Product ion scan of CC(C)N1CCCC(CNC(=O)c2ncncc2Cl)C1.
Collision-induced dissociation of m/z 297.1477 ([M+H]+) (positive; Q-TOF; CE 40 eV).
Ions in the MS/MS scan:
81.070 : 18.6 / 96.081 : 35.1 / 98.097 : 70.3 / 112.991 : 49.6 / 115.006 : 47.0 / 140.986 : 55.1 / 141.103 : 100.0 / 143.001 : 23.1 / 170.012 : 40.3 / 183.150 : 74.1 / 238.076 : 39.9 / 255.102 : 38.5
Ion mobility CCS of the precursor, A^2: 172.2
